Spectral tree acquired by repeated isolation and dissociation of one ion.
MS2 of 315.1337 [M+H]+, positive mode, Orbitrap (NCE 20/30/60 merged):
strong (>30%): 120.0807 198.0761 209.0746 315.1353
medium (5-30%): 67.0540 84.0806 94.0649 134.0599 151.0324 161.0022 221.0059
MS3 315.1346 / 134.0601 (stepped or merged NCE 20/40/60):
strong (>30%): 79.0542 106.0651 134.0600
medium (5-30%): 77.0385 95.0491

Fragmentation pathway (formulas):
C17H19N2O4+, minus C9H11NO3 gives C8H8NO+
Write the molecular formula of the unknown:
C17H18N2O4
Can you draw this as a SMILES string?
O=C(Nc1ccc2c(c1)COC2)c1coc(C2CCOCC2)n1
